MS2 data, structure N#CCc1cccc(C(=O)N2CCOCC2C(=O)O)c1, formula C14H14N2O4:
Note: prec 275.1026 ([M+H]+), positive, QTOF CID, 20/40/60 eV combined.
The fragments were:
m/e = 229.0975,144.0461,116.0505,89.0391,86.0606
INTENSITY = 7,100,51,22,5
Collision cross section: 161.3
